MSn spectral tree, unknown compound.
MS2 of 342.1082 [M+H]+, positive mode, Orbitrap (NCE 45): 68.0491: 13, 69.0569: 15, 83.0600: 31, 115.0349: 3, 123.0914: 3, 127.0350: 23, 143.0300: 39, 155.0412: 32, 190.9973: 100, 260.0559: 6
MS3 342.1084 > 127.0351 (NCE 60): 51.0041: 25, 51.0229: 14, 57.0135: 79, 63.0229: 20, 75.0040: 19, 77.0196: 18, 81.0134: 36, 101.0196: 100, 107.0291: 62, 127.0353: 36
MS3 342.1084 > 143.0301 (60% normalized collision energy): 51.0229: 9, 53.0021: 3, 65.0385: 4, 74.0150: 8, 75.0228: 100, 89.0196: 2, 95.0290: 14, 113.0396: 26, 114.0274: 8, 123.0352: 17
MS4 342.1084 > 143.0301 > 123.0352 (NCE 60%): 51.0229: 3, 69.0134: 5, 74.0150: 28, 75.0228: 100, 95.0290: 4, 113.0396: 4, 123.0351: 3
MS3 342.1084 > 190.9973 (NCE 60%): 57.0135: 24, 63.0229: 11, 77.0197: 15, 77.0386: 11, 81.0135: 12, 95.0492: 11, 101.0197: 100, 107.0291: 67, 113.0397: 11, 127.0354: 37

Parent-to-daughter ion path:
C15H18F2N3O2S+ -(C8H13N3O2S)-> C7H5F2+
C15H18F2N3O2S+ -(C8H13N3)-> C7H5F2O2S+
Neutral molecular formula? C15H17F2N3O2S
Elucidated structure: Cc1cnn(C2CCN(S(=O)(=O)c3cc(F)c(C)cc3F)C2)c1
